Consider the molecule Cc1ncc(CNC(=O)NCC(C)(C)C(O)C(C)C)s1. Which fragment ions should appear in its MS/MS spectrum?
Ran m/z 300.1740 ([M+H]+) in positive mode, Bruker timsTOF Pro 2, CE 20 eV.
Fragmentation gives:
abundant (30-100%):
128.144 [C8H18N+],155.028 [C6H7N2OS+]
less abundant (5-30%):
100.022 [C4H6NS+],111.118 [C8H15+],112.022 [C5H6NS+],146.154 [C8H20NO+],184.055 [C7H10N3OS+],282.163 [C14H24N3OS+],300.174 [C14H26N3O2S+]
low abundance (0-5%):
129.049 [C5H9N2S+],157.025,172.055 [C6H10N3OS+]
Collision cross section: 176.3
